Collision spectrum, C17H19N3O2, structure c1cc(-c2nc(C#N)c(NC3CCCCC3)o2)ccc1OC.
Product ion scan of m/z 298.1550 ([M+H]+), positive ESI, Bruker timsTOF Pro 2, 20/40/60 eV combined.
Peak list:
77.039 160 C6H5+
83.086 77 C6H11+
92.026 68 C4H2N3+
107.049 107 C7H7O+
135.045 999
157.064 31
216.078 513 C11H10N3O2+
298.156 577 C17H20N3O2+
